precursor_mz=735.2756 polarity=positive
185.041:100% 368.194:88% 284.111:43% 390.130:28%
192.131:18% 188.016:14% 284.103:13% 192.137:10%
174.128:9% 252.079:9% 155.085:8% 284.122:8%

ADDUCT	[2M+H]+
FORMULA	C17H19F2N3O4
PRECURSOR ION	C34H39F4N6O8+
GROUPS	amide; methoxy; benzene ring; pyrrolidine; aryl fluoride
SMILES	C1(OC)CC(c2nnc(C)o2)N(C(=O)c2c(F)ccc(OCC)c2F)C1
NAME	2-[(2R,4S)-1-(3-ethoxy-2,6-difluorobenzoyl)-4-methoxypyrrolidin-2-yl]-5-methyl-1,3,4-oxadiazole
INSTRUMENT	Bruker timsTOF Pro 2
COLLISION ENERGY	60 eV
CCS	255.9
